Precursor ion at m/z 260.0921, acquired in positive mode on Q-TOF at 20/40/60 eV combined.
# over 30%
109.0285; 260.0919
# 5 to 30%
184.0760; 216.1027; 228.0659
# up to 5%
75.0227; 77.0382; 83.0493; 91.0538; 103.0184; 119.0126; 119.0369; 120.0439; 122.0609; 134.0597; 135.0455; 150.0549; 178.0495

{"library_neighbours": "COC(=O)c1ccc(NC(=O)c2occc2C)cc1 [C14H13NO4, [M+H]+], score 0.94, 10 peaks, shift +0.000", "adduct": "[M+H]+", "neutral_mass": "259.0845", "formula": "C14H13NO4", "fragments": "228.0659 C13H10NO3+, 216.1027 C13H14NO2+, 184.0760 C12H10NO+, 178.0495 C9H8NO3+, 122.0609 C7H8NO+, 109.0285 C6H5O2+, 83.0493 C5H7O+, 77.0382 C6H5+", "neutral_losses": "CH4O (methanol) to 228.0659, CO2 (carbon dioxide) to 216.1027", "diagnostic_ions": "77.0382 = phenyl", "smiles": "c1(NC(=O)c2ccc(C)o2)ccc(C(=O)OC)cc1"}
